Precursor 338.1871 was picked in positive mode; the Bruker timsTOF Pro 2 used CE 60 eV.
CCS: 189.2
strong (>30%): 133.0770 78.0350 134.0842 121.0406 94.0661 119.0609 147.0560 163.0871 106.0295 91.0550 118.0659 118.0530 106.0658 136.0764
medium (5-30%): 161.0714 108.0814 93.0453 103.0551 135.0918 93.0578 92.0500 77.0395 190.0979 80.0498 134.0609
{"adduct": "[M+H]+", "formula": "C20H23N3O2", "smiles": "CC1CN(C(=O)c2ccc(NC3CC3)nc2)CC(c2ccccc2)O1"}
